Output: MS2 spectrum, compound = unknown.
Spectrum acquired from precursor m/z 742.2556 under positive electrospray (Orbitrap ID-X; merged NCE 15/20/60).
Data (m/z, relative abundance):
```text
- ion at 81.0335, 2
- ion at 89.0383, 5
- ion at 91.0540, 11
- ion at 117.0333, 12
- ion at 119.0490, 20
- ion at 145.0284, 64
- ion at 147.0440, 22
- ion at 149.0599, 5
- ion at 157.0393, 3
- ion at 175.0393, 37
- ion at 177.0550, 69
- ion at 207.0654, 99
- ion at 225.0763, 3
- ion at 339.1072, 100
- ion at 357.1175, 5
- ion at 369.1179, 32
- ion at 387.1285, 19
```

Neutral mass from [M+NH4]+: 742.2556 - 18.0338 = 724.2218 Da.
Only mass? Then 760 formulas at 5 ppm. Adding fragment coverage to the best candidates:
C28H37N8O13P 0.0 ppm, 100%
C33H31F3N8O8 +0.1 ppm, 100%
C39H32N8O5S +0.2 ppm, 100%
C33H40O18 +0.4 ppm, 99%
Tied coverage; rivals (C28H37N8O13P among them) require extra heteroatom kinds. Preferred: C33H40O18, +0.4 ppm, RDBE 14.
Working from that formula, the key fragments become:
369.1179 C17H21O9+, loss of C16H23NO9
339.1072 C16H19O8+, loss of C17H25NO10
207.0654 C11H11O4+, loss of C22H33NO14
177.0550 C10H9O3+, loss of C23H35NO15; feruloyl acylium
175.0393 C10H7O3+, loss of C23H37NO15
147.0440 C9H7O2+, loss of C24H37NO16; coumaroyl acylium
145.0284 C9H5O2+, loss of C24H39NO16
Substructures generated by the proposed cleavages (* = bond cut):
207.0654 *C(=O)C=Cc1cc(OC)c(O)c(OC)c1
177.0550 *C(=O)C=Cc1ccc(O)c(OC)c1
175.0393 *C(=O)C=Cc1ccc(O)c(OC)c1
147.0440 *C=Cc1ccc(O)c(OC)c1
NPClassifier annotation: Shikimates and Phenylpropanoids / Phenylpropanoids (C6-C3) / Cinnamic acids and derivatives
Give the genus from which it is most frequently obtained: Brassica
Final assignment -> 1-Sinapoyl-2-feruloylgentiobiose, C33H40O18, COc1cc(C=CC(=O)OC2C(OC(=O)C=Cc3cc(OC)c(O)c(OC)c3)OC(COC3OC(CO)C(O)C(O)C3O)C(O)C2O)ccc1O
